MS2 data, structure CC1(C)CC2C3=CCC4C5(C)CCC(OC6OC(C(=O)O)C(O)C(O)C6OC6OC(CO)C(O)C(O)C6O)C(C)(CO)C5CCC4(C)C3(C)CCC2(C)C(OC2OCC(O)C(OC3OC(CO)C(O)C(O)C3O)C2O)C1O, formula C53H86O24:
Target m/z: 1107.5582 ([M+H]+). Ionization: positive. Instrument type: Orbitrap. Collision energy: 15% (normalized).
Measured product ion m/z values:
**LARGE (30-100%)** 163.0597 [C6H11O5+] 421.3465 439.3573
**MEDIUM (5-30%)** 145.0491 [C6H9O4+] 321.0818 [C12H17O10+] 325.1122 [C12H21O10+] 339.0919 [C12H19O11+] 423.3632 457.3677 571.4003 597.3772 615.3876
